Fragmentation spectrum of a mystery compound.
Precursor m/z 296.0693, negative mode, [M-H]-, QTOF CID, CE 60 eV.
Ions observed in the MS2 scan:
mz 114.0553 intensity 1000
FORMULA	C14H16ClNO4
SMILES	O=C(O)C1CCCN1C(=O)COCc1ccccc1Cl
